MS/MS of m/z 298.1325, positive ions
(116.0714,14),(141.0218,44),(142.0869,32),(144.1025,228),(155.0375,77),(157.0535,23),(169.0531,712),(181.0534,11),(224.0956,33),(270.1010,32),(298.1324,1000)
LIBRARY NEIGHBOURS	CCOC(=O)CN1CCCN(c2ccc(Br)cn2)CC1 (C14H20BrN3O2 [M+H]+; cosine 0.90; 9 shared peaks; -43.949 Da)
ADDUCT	[M+H]+
FORMULA	C14H20ClN3O2
NEUTRAL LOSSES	C2H4 (ethylene) to 270.1010
SMILES	CCOC(=O)CN1CCCN(c2ncccc2Cl)CC1
INSTRUMENT	Bruker timsTOF Pro 2
COLLISION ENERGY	20 eV
CCS	165.1
